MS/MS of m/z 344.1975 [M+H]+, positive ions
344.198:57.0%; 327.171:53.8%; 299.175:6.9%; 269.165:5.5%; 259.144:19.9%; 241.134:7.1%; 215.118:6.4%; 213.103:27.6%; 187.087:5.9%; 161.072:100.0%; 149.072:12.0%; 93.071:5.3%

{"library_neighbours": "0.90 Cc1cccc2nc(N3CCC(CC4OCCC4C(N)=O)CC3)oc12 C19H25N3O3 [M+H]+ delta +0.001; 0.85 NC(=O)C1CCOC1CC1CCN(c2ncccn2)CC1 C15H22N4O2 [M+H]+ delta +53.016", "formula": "C19H25N3O3", "fragments": "327.171 C19H23N2O3+, 299.175 C18H23N2O2+, 259.144 C15H19N2O2+, 241.134 C15H17N2O+, 215.118 C13H15N2O+, 213.103 C13H13N2O+, 161.072 C9H9N2O+, 149.072 C8H9N2O+", "rdbe": "9", "smiles": "Cc1ccc2oc(N3CCC(CC4OCCC4C(N)=O)CC3)nc2c1", "name": "(2R,3R)-2-{[1-(5-methyl-1,3-benzoxazol-2-yl)piperidin-4-yl]methyl}oxolane-3-carboxamide", "instrument": "Bruker timsTOF Pro 2", "collision_energy": "40 eV", "ccs": "179.0"}
